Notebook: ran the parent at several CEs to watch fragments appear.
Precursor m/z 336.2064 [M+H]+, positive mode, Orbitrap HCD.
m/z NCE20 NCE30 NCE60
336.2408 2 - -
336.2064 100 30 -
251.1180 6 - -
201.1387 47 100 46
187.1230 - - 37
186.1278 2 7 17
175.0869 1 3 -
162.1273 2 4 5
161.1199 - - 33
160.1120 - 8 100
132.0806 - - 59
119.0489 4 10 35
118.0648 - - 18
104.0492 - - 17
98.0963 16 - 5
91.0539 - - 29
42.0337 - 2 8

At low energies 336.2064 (C21H26N3O+) dominates the spectrum; 160.1120 (C11H14N+) does so at high energies.
1. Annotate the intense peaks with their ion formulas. 201.1387 C13H17N2+; 187.1230 C12H15N2+; 186.1278 C13H16N+; 161.1199 C11H15N+; 160.1120 C11H14N+; 132.0806 C9H10N+; 119.0489 C8H7O+; 118.0648 C8H8N+
2. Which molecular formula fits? C21H25N3O
3. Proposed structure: CC(=NNC(=O)c1ccccc1C)c1ccc(N2CCCCC2)cc1
